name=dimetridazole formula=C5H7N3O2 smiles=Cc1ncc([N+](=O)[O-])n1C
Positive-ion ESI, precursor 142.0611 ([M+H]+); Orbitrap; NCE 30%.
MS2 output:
42.0338 4
54.0337 4
55.0415 9
56.0494 45
81.0446 14 C4H5N2+
95.0603 29 C5H7N2+
96.0681 100 C5H8N2+
112.0630 20
142.0611 49 C5H8N3O2+
